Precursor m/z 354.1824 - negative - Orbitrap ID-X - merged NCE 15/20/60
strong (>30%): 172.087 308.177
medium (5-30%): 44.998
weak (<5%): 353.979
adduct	[M+HCOO]-
formula	C19H23N3O
precursor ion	C20H24N3O3-
smiles	Cc1nc2ccc(NC(=O)CC3CC4CCC3C4)cc2nc1C
name	2-bicyclo[2.2.1]hept-2-yl-N-(2,3-dimethylquinoxalin-6-yl)acetamide
